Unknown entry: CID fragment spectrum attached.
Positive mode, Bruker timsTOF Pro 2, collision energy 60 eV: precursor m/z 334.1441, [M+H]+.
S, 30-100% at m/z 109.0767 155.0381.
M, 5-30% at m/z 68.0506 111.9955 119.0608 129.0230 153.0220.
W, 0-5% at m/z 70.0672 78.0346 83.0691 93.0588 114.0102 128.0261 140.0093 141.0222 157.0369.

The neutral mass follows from [M+H]+ as 334.1441 - 1.0073 = 333.1368 Da.
Elemental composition C16H20ClN5O (+3.6 ppm, RDBE 9), picked from 55 formulas within 10 ppm.
Main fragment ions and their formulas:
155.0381 C7H8ClN2+, loss of C9H13N3O
153.0220 C7H6ClN2+, loss of C9H15N3O
129.0230 C5H6ClN2+, loss of C11H15N3O
119.0608 C7H7N2+, loss of C9H14ClN3O
111.9955 C5H3ClN+, loss of C11H18N4O
109.0767 C6H9N2+, loss of C10H12ClN3O
68.0506 C4H6N+, loss of C12H15ClN4O
Which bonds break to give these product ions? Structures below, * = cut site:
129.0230 *N(*)c1ncccc1Cl
111.9955 *c1ncccc1Cl
109.0767 *Cc1c(C)n[nH]c1C
Answer: C16H20ClN5O, O=C(Cc1c(C)n[nH]c1C)N1CCN(c2ncccc2Cl)CC1
